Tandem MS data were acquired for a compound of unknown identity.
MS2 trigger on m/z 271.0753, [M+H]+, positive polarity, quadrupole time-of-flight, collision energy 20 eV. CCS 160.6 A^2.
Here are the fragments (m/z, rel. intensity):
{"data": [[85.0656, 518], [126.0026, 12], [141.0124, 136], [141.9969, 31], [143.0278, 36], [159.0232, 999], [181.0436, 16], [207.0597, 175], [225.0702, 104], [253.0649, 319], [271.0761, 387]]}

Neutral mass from [M+H]+: 271.0753 - 1.0073 = 270.0680 Da.
Elemental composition C11H14N2O4S (+2.2 ppm, RDBE 6), picked from 38 formulas within 10 ppm.
Product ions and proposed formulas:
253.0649 C11H13N2O3S+, loss of water (H2O)
207.0597 C10H11N2OS+, loss of CH4O3
159.0232 C5H7N2O2S+, loss of C6H8O2
141.0124 C5H5N2OS+, loss of C6H10O3
85.0656 C5H9O+, loss of C6H6N2O3S
Fragment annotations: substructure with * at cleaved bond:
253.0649 *C(=O)c1csc(CNC(=O)C2CCCCO2)n1
159.0232 *NCc1nc(C(=O)O)cs1
85.0656 *C1CCCCO1
Final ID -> O=C(O)c1csc(CNC(=O)C2CCCCO2)n1 | C11H14N2O4S
